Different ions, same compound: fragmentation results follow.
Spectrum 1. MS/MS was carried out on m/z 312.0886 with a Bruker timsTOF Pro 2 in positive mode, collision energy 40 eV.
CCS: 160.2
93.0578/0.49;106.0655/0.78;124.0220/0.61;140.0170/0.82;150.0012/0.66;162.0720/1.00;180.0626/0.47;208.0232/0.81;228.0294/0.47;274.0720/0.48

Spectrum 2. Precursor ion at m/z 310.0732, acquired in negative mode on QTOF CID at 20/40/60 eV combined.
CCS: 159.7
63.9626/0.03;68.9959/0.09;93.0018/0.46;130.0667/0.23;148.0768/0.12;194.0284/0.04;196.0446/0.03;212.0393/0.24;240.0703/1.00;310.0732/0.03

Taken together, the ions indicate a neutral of 311.0813 from 312.0886 as [M+H]+; 311.0805 from 310.0732 as [M-H]-.
{"formula": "C12H16F3NO3S", "fragments": "from the [M+H]+ precursor, 150.0012 C7H4NOS+, 140.0170 C6H6NOS+, 124.0220 C6H6NS+, 106.0655 C7H8N+, 93.0578 C6H7N+", "smiles": "FC(F)(F)C(C)(O)CNc1ccccc1S(=O)(=O)CC"}
